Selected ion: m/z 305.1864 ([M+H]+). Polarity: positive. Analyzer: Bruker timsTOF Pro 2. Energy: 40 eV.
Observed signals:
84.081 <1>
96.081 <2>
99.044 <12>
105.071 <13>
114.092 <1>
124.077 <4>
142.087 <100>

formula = C17H24N2O3
smiles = Cc1ccccc1CN(C)C(=O)CN1CCCC(C(=O)O)C1
name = 1-({methyl[(2-methylphenyl)methyl]carbamoyl}methyl)piperidine-3-carboxylic acid
